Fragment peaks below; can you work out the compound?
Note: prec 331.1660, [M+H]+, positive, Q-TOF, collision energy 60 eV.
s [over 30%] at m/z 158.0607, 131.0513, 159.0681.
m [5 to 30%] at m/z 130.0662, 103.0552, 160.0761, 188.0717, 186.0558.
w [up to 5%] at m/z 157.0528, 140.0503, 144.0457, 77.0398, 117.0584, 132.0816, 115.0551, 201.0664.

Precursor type [M+H]+; M(neutral) = 331.1660 - 1.0073 = 330.1587 Da.
48 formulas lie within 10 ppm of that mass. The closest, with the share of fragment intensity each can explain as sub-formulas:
C18H22N2O4 +2.3 ppm, 100%
C16H19FN6O -5.2 ppm, 100%
C18H23ClN4 -7.3 ppm, 93%
Candidate C18H22N2O4 preferred (+2.3 ppm, RDBE 9); candidates such as C16H19FN6O achieve the same coverage only with more heteroatom kinds.
Peak-by-peak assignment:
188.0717 C11H10NO2+, loss of C7H13NO2
186.0558 C11H8NO2+, loss of C7H15NO2
160.0761 C10H10NO+, loss of C8H13NO3
159.0681 C10H9NO+, loss of C8H14NO3
158.0607 C10H8NO+, loss of C8H15NO3
157.0528 C10H7NO+, loss of C8H16NO3
130.0662 C9H8N+, loss of C9H15NO4
Putative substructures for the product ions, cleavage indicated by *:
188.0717 *C(=O)c1cc2cc(O)ccc2nc1C
186.0558 *C(=O)c1cc2cc(O)ccc2nc1C
160.0761 *c1cc2cc(O)ccc2nc1C
159.0681 *c1cc2cc(O)ccc2nc1C
All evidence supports C18H22N2O4 with the connectivity Cc1nc2ccc(O)cc2cc1C(=O)NCC1(CCO)CCOC1.
